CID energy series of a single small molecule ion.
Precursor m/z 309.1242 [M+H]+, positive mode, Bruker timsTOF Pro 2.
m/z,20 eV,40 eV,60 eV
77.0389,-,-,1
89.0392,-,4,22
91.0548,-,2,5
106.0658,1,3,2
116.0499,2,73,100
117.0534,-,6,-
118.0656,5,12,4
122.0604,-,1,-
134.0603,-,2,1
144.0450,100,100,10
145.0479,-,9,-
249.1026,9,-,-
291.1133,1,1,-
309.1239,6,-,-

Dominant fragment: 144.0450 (C9H6NO+) at low energy, 116.0499 (C8H6N+) at high energy.
Top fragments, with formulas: 144.0450 C9H6NO+, 118.0656 C8H8N+, 116.0499 C8H6N+, 89.0392 C7H5+
Suggest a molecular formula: C18H16N2O3
Molecular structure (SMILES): O=C(O)CCc1ccc(NC(=O)c2cccc3cc[nH]c23)cc1
